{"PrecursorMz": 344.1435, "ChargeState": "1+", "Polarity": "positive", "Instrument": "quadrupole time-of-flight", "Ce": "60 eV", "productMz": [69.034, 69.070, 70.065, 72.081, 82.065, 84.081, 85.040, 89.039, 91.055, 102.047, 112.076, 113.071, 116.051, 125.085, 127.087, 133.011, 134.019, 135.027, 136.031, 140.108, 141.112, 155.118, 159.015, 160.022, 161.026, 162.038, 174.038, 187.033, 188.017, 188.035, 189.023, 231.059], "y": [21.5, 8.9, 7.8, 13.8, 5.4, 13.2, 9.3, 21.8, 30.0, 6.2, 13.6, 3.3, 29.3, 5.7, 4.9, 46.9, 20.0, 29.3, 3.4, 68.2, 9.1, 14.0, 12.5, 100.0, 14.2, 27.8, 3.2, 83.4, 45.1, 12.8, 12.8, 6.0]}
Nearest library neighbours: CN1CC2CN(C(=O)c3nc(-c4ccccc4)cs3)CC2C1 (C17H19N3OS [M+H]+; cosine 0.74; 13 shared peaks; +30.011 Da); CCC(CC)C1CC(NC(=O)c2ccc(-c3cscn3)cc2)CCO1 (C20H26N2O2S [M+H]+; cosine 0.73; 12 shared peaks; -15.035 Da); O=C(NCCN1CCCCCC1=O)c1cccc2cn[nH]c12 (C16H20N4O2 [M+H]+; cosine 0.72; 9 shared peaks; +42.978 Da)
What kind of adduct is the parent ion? [M+H]+
Which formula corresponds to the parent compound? C18H21N3O2S
Fragment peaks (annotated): 188.017 C10H6NOS+, 187.033 C10H7N2S+, 162.038 C9H8NS+, 160.022 C9H6NS+, 140.108 C8H14NO+
Calc. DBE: 10
Structural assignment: C1(C)(C)C(=O)N(CC)CCN1C(=O)c1nc(-c2ccccc2)cs1
